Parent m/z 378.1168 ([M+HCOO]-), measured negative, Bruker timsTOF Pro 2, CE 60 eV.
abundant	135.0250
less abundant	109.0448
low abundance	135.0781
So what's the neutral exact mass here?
333.1176
Top-ranked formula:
C18H17F2NO3
Q: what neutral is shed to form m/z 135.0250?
C11H14FNO4
Does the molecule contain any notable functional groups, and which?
ester, amide, methoxy, benzene ring, aryl fluoride
Any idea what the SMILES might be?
Fc1cccc(CC(=O)NCC(C(=O)OC)c2ccc(F)cc2)c1
Name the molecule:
methyl 2-(4-fluorophenyl)-3-[2-(3-fluorophenyl)acetamido]propanoate
